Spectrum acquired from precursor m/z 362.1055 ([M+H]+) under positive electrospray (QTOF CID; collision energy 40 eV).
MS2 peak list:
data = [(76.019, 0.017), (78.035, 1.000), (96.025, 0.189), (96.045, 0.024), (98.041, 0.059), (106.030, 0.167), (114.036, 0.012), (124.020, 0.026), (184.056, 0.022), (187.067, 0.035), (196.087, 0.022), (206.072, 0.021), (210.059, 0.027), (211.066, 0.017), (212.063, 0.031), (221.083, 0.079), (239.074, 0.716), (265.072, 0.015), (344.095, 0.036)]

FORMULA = C19H12FN5O2
SMILES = c1ccc(-c2noc(-c3ncccc3F)n2)c(NC(=O)c2ccccn2)c1
